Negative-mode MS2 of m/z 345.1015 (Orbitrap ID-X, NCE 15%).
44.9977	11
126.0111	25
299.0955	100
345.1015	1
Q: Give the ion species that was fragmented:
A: [M+HCOO]-
Q: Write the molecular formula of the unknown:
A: C17H17ClN2O
Q: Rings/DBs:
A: 10
Q: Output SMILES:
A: O=C(Nc1ccc(Cl)cc1)NC1CCCc2ccccc21
